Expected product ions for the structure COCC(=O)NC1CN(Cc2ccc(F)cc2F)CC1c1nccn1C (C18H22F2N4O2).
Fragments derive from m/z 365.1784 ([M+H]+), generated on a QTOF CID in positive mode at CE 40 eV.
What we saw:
# BIG PEAKS
121.0764	127.0358
# MID-SIZE PEAKS
135.0922	210.1240	276.1314
# SMALL PEAKS
83.0612	109.0765	222.1238
Collision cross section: 185.1
